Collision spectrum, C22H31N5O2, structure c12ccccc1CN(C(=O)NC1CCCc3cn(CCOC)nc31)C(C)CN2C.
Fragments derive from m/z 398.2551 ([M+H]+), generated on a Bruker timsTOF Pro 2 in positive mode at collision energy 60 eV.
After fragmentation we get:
179.119(100);177.139(7);162.116(5);160.113(32);148.113(29);147.093(65);145.087(36);144.082(14);134.097(69);132.074(12);131.068(5);130.066(5);120.082(26);119.067(10);118.066(10);106.066(14);94.066(10);91.055(7);79.055(5)
CCS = 194.4
